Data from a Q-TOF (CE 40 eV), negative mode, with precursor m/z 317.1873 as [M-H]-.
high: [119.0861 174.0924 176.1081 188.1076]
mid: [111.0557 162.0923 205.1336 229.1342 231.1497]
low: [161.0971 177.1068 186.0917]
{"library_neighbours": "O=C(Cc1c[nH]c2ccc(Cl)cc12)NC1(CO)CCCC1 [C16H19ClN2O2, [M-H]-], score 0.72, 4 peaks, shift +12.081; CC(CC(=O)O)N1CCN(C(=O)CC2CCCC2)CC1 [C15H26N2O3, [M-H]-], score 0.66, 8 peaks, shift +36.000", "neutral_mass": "318.1943", "candidate_formulas": "C18H26N2O3 (+0.7 ppm), C11H23FN8O2 (+5.6 ppm), C18H29ClF2 (+6.3 ppm); 17 CHNOPSFCl formulas within 10 ppm", "formula": "C18H26N2O3", "name": "3-{4-[3-(propan-2-yl)benzoyl]piperazin-1-yl}butanoic acid", "smiles": "CC(C)c1cccc(C(=O)N2CCN(C(C)CC(=O)O)CC2)c1"}
